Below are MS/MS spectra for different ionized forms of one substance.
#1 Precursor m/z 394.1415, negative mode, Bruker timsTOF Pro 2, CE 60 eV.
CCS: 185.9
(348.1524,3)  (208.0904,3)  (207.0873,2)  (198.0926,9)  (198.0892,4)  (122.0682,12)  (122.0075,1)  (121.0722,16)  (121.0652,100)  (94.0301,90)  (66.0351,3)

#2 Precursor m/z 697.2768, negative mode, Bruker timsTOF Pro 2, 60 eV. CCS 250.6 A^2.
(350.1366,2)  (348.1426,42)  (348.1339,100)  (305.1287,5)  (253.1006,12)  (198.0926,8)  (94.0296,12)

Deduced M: 349.1433 from 394.1415 as [M+HCOO]-, 349.1420 from 697.2768 as [2M-H]-.
Write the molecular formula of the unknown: C20H19N3O3. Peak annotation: from the [2M-H]- precursor, 348.1339 C20H18N3O3-; 198.0926 C13H12NO-; 94.0296 C5H4NO-. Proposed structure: O=c1cc(C(=O)NCc2ccnc(Oc3ccc(C)c(C)c3)c2)cc[nH]1.
